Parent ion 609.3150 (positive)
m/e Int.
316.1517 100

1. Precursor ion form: [2M+Na]+
2. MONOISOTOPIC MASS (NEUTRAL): 293.1627
3. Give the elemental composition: C16H23NO4
4. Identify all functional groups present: amide; methoxy; benzene ring; morpholine
5. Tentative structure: COCC1CN(C(=O)COc2ccccc2)CC(C)(C)O1
6. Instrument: Bruker timsTOF Pro 2
7. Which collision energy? 60 eV
8. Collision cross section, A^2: 256.2
